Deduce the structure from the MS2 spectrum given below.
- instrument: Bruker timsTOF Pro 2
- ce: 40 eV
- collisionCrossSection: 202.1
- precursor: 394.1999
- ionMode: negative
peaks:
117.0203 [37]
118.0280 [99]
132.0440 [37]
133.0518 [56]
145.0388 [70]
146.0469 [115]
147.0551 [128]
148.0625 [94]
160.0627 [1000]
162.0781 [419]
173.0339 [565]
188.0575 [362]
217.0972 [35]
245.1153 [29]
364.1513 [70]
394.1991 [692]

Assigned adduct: [M-H]-. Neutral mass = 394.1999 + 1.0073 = 395.2072 Da.
Mass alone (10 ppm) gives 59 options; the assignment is C20H25N7O2, error +0.5 ppm, RDBE 12.
Reading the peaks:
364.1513 C18H18N7O2-, loss of C2H6
188.0575 C8H6N5O-, loss of C12H18N2O
162.0781 C7H8N5-, loss of C13H16N2O2
160.0627 C7H6N5-, loss of C13H18N2O2
148.0625 C6H6N5-, loss of C14H18N2O2
146.0469 C6H4N5-, loss of C14H20N2O2
133.0518 C6H5N4-, loss of C14H19N3O2
118.0280 C7H4NO-, loss of C13H20N6O
117.0203 C5HN4-, loss of C15H23N3O2
Substructure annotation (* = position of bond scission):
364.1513 *Oc1cccc(N2CCC(CNC(=O)CN(*)c3ncnc4nc[nH]c34)C2)c1
188.0575 *C(=O)CN(C)c1ncnc2nc[nH]c12
162.0781 *CN(C)c1ncnc2nc[nH]c12
160.0627 *CN(C)c1ncnc2nc[nH]c12
It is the C20H25N7O2 compound drawn as c1(OC)cccc(N2CCC(CNC(=O)CN(C)c3ncnc4nc[nH]c34)C2)c1.
